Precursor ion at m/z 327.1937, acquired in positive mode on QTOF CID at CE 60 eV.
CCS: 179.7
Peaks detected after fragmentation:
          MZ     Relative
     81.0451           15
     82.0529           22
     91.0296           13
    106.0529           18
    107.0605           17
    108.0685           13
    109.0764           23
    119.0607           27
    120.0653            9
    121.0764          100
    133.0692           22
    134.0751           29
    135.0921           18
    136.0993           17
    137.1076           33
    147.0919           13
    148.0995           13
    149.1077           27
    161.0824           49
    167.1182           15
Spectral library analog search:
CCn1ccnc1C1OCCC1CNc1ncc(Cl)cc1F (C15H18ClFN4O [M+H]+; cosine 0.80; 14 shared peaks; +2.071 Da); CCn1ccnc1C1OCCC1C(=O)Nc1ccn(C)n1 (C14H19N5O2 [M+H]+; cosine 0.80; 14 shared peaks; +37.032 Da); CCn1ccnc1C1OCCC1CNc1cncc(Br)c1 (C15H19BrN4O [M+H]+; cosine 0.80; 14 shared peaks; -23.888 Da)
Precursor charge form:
[M+H]+
Formula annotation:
C17H22N6O
Predicted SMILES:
CCn1ccnc1C1OCCC1CNc1nnc(C)c(C)c1C#N
